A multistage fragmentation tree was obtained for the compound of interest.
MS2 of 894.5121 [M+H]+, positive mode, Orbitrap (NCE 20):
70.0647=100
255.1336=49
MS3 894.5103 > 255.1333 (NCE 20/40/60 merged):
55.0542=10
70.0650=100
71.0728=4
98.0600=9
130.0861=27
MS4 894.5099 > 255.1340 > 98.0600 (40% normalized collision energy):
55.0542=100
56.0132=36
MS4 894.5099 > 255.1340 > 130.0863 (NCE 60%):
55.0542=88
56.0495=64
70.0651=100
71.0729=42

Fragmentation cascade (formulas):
C50H68N7O8+ -(C38H49N5O4)-> C12H19N2O4+ -(C6H7NO2)-> C6H12NO2+
Molecular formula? C50H67N7O8. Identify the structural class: Carboxylic acids and derivatives / Amino acids, peptides, and analogues. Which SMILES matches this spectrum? C1CCC(C(=O)Nc2ccc(C3CCC(c4ccc(NC(=O)C5CCCN5C(=O)C(NC(=O)OC)C(C)C)cc4)N3c3ccc(C(C)(C)C)cc3)cc2)N1C(=O)C(NC(=O)OC)C(C)C. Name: Ombitasvir.
